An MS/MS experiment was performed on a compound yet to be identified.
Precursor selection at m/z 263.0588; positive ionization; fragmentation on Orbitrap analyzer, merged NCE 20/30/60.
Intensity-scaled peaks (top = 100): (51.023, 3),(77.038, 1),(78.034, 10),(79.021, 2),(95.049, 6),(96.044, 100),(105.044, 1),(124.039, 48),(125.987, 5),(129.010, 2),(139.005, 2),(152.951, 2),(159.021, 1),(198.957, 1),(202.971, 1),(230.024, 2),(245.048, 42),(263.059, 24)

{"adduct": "[M+H]+", "formula": "C13H11ClN2O2", "smiles": "COc1cc(NC(=O)c2ccccn2)ccc1Cl"}
